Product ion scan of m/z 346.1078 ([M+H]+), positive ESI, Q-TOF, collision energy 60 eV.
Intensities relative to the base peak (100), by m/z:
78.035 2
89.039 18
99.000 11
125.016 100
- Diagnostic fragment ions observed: 125.016 = chlorobenzyl
- Empirical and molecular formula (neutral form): C16H16ClN5O2
- Unsaturation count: 11
- Report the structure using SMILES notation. OC(COCc1ccc(Cl)cc1)Cn1nnnc1-c1ccccn1
- What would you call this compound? 1-[(4-chlorophenyl)methoxy]-3-[5-(pyridin-2-yl)-1H-1,2,3,4-tetrazol-1-yl]propan-2-ol
